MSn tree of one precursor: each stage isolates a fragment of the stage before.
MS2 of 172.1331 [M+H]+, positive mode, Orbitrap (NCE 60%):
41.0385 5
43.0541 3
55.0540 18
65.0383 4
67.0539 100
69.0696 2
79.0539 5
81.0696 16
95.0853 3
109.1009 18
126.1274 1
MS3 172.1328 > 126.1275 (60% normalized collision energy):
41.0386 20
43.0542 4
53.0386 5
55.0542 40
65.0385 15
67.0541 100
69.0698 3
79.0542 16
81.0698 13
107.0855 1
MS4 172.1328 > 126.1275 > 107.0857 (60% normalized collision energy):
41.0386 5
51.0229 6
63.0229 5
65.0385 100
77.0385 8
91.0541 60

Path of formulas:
C9H18NO2+ -(CH2O2)-> C8H16N+ -(H5N)-> C8H11+
1. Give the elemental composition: C9H17NO2
2. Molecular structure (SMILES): CC1CCCC(C(N)C(=O)O)C1
3. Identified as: 2-amino-2-(3-methylcyclohexyl)acetic Acid
